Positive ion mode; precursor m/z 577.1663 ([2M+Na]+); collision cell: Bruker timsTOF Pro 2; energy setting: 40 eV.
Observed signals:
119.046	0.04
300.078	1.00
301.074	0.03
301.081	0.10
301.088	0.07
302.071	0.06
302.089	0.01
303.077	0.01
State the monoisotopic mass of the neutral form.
277.0885
Formula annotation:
C13H15N3O2S
Parent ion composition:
C26H30N6NaO4S2+
Fragment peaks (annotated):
300.078 C13H15N3NaO2S+
